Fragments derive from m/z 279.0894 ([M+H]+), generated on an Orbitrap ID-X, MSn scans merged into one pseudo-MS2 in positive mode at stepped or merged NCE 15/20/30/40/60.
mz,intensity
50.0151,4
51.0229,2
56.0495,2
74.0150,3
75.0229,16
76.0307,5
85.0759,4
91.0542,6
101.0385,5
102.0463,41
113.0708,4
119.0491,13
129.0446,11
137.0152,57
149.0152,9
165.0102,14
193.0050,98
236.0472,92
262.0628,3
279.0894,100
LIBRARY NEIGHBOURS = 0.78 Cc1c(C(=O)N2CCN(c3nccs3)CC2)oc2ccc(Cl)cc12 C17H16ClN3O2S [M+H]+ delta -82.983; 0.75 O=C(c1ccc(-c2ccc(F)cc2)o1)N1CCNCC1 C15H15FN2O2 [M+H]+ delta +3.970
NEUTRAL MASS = 278.0822
CANDIDATE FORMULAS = C14H15ClN2O2 (-0.3 ppm), C11H18O6S (-1.0 ppm), C6H17Cl2FN6O (-1.3 ppm), C9H18ClF3N2S (-3.6 ppm), C11H16ClFN2O3 (-4.4 ppm); 18 CHNOPSFCl formulas within 5 ppm
FORMULA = C14H15ClN2O2
FRAGMENTS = 236.0472 C12H11ClNO2+; 193.0050 C10H6ClO2+; 137.0152 C8H6Cl+
SMILES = Cc1c(C(=O)N2CCNCC2)oc2c(Cl)cccc12
